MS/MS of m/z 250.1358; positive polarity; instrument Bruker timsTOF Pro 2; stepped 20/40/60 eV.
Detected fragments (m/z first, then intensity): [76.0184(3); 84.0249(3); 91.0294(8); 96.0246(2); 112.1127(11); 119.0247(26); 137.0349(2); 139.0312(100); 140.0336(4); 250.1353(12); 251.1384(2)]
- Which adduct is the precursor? [M+H]+
- Enter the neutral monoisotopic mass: 249.1277
- Fragment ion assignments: 139.0312 C6H4FN2O+; 119.0247 C6H3N2O+; 112.1127 C7H14N+; 91.0294 C5H3N2+
- Fragment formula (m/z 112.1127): C7H14N+
- Loss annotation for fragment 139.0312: C7H13N
- Assigned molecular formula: C13H16FN3O
- From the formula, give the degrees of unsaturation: 7
- In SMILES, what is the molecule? C1C(C2CCC2)CN1C(=O)Nc1ccc(F)nc1
- Identified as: 3-cyclobutyl-N-(6-fluoropyridin-3-yl)azetidine-1-carboxamide
